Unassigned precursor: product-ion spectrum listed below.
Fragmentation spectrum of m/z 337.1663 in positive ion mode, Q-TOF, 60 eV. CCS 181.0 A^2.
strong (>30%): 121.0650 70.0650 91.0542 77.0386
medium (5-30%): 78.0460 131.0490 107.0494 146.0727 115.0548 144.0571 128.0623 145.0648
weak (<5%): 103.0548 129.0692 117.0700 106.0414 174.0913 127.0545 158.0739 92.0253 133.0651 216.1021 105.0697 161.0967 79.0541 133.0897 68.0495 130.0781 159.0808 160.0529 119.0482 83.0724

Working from [M+H]+: M = 337.1663 - 1.0073 = 336.1590 Da.
Of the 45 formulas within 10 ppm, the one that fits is C19H20N4O2 (+1.2 ppm, RDBE 12).
My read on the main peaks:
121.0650 C8H9O+, loss of C11H12N4O
91.0542 C7H7+, loss of C12H14N4O2; benzyl/tropylium
78.0460 C6H6+, loss of C13H15N4O2
77.0386 C6H5+, loss of C13H16N4O2; phenyl
70.0650 C4H8N+, loss of C15H13N3O2; pyrrolinium (proline/pyrrolidine immonium)
Interpreted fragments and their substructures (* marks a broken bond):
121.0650 *C(*)c1ccc(OC)cc1
78.0460 *c1ccc(*)cc1
77.0386 *c1ccc(*)cc1
70.0650 *C1CCCN1*
The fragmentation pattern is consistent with COc1ccc(C2CCCN2C(=O)Cn2nnc3ccccc32)cc1, formula C19H20N4O2.
